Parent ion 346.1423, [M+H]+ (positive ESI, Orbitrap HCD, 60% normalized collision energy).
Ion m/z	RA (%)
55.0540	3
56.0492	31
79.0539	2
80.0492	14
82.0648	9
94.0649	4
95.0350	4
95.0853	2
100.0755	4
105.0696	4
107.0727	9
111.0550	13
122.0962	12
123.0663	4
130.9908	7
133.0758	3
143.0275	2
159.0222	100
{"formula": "C14H23N3O5S", "fragments": "159.0222 C5H7N2O2S+, 130.9908 C3H3N2O2S+, 122.0962 C8H12N+, 105.0696 C8H9+, 100.0755 C5H10NO+, 82.0648 C5H8N+, 80.0492 C5H6N+, 56.0492 C3H6N+", "rdbe": "5", "smiles": "CCn1cc(S(=O)(=O)N2CCC(O)(C(C)(C)C(=O)O)CC2)cn1", "name": "2-{1-[(1-ethyl-1H-pyrazol-4-yl)sulfonyl]-4-hydroxypiperidin-4-yl}-2-methylpropanoic acid"}
